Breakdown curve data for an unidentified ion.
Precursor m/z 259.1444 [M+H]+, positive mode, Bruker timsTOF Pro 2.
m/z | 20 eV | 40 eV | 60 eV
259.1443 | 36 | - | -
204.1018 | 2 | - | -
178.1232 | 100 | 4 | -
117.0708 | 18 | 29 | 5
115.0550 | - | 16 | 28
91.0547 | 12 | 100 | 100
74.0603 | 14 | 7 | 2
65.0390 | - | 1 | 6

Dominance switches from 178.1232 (C11H16NO+) to 91.0547 (C7H7+) across the collision energy range.
Best-fit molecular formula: C15H18N2O2. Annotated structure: C1CN(C(=O)NCC#C)CC(Cc2ccccc2)O1.
